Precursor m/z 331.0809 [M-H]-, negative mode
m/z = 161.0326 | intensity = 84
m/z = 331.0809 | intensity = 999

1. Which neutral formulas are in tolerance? C16H11F3N4O (-1.0 ppm), C19H10F2N4 (+2.5 ppm), C12H18FN4O2PS (+2.9 ppm), C15H15F3O5 (+3.1 ppm), C11H20ClF2N2O3P (+4.1 ppm); 43 CHNOPSFCl formulas within 5 ppm
2. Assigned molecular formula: C16H11F3N4O
3. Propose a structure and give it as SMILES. Cc1nc(C(=O)Nc2cccc3ncccc23)cc(C(F)(F)F)n1
4. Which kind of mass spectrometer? Orbitrap ID-X
5. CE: 20% (normalized)
